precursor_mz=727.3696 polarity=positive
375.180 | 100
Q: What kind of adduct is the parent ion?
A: [2M+Na]+
Q: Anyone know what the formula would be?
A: C20H24N4O2
Q: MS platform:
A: Bruker timsTOF Pro 2
Q: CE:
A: 60 eV
Q: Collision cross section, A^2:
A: 282.9
